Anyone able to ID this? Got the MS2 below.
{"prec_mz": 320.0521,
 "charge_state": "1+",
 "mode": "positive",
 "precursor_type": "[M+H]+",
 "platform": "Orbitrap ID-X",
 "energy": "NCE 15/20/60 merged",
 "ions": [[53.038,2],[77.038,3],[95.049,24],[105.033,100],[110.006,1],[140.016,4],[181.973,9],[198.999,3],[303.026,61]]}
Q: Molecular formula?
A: C14H13N3O2S2
Q: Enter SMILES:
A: Cc1cc(C(N)=O)c(NC(=S)NC(=O)c2ccccc2)s1
